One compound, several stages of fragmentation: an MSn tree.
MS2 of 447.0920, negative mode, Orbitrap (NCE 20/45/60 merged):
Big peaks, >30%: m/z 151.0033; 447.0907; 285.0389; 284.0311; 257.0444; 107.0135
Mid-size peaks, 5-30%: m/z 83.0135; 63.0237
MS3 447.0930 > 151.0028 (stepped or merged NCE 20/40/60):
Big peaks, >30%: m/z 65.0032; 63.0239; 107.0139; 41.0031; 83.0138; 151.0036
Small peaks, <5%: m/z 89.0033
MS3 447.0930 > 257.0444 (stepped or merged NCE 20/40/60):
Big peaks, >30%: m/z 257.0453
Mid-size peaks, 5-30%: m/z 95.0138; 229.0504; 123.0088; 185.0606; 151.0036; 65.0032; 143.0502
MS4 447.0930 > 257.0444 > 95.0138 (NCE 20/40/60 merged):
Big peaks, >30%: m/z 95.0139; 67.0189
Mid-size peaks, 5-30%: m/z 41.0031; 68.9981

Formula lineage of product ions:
C21H19O11- -(C7H10O6)-> C14H9O5- -(C9H6O3)-> C5H3O2-
1. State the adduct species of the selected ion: [M-H]-
2. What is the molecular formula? C21H20O11
3. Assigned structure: O=c1c(O)c(-c2ccc(O)cc2)oc2cc(OC3OC(CO)C(O)C(O)C3O)cc(O)c12
4. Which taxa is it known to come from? Sedum sarmentosum, Maclura pomifera, Maclura cochinchinensis, Wisteria floribunda and others
